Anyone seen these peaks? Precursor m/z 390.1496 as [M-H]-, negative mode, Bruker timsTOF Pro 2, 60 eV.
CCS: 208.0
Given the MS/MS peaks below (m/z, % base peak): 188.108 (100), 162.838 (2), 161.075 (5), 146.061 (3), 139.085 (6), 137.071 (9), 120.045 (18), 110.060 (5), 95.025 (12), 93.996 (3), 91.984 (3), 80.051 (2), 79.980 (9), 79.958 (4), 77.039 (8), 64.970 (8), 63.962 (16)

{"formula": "C19H25N3O4S", "groups": "amide, sulfonamide, benzene ring, piperidine", "smiles": "CC(C)c1cc(CNS(=O)(=O)C2CCCN(C(=O)c3ccccc3)C2)on1", "name": "1-benzoyl-N-{[3-(propan-2-yl)-1,2-oxazol-5-yl]methyl}piperidine-3-sulfonamide"}
